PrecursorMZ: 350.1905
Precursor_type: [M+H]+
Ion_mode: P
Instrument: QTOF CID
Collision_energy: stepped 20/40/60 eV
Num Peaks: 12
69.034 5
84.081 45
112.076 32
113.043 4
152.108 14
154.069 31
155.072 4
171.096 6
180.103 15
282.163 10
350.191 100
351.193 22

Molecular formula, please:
C18H27N3O2S
Substructures:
amide, piperidine, thiazole
Structure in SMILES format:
CC(C)(C)c1csc(CNC(=O)C2CCCN(C(=O)C3CC3)C2)n1
